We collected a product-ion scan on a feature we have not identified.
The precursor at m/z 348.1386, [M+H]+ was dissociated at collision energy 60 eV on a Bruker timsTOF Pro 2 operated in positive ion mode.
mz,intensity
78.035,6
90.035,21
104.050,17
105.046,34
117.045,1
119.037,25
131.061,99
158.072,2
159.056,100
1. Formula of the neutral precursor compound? C17H21N3O3S
2. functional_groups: amide, pyridine, imidazole
3. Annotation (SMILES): C1CCS(=O)(=O)CC(C2CC2)N1C(=O)c1nc(C)n2ccccc12
